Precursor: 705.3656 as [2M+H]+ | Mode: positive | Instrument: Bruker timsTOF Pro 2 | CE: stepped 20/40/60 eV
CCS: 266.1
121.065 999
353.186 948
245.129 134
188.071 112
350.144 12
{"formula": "C21H24N2O3", "fragments": "353.186 C21H25N2O3+, 245.129 C14H17N2O2+, 188.071 C11H10NO2+, 121.065 C8H9O+", "groups": "amide, lactam, methoxy, benzene ring", "smiles": "CCN(Cc1ccc(OC)cc1)C(=O)c1cccc(N2CCCC2=O)c1"}
